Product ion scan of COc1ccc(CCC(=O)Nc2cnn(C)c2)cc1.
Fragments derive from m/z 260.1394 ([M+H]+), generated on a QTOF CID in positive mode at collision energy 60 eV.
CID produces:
77.039 39 C6H5+
78.046 43 C6H6+
91.055 39 C7H7+
96.056 5 C4H6N3+
103.054 2 C8H7+
106.042 10 C5H4N3+
121.065 100 C8H9O+
CCS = 162.7
